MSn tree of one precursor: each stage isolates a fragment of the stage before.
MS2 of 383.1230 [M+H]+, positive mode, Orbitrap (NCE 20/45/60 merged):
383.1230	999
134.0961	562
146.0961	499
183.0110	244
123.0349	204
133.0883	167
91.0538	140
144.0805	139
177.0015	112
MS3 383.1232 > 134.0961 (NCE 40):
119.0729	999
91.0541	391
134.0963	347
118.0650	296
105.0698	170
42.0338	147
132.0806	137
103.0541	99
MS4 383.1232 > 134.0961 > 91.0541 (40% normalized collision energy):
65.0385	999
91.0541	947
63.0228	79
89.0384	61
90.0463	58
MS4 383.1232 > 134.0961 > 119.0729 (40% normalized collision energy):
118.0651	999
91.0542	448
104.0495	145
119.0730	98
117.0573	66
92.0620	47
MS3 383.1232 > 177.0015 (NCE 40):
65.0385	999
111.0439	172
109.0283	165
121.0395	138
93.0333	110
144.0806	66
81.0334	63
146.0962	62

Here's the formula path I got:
C18H21F2N2O3S+ -(C9H9F2NO3S)-> C9H12N+ -(C2H5N)-> C7H7+
C18H21F2N2O3S+ -(C9H9F2NO3S)-> C9H12N+ -(CH3)-> C8H9N+
Formula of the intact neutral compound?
C18H20F2N2O3S
Proposed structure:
c1ccccc1C1CN(C)CCN1S(=O)(=O)c1ccccc1OC(F)F
